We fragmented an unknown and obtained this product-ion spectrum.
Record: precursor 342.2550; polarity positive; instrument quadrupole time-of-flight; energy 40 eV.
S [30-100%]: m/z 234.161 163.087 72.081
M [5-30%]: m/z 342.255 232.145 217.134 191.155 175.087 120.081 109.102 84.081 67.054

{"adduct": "[M+H]+", "formula": "C21H31N3O", "smiles": "CCN1CCN(c2ccc(C(=O)NC(C)(C3CC3)C3CC3)cc2)CC1"}
